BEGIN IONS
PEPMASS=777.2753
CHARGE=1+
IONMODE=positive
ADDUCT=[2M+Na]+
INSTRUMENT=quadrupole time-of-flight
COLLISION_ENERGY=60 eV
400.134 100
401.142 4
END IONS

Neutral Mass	377.1423
Formula	C19H19N7S
